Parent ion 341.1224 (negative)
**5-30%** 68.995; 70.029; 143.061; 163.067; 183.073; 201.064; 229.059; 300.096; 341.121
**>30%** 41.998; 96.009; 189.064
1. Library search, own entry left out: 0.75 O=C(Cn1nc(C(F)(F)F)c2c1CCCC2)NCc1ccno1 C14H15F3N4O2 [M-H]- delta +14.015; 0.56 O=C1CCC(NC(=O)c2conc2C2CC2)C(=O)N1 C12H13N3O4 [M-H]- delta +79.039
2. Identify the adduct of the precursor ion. [M-H]-
3. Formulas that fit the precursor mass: C20H20ClFN2 (-0.7 ppm), C15H17F3N4O2 (-2.0 ppm), C8H17F3N10S (-4.0 ppm); 34 CHNOPSFCl formulas within 5 ppm
4. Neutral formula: C15H17F3N4O2
5. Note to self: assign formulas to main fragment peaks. 189.064 C8H8F3N2-; 163.067 C9H8FN2-; 41.998 CNO-
6. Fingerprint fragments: 41.998 = cyanate
7. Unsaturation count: 8
8. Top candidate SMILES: Cc1cc(CNC(=O)Cn2nc(C(F)(F)F)c3c2CCCC3)on1
9. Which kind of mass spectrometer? Orbitrap ID-X
10. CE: NCE 30%
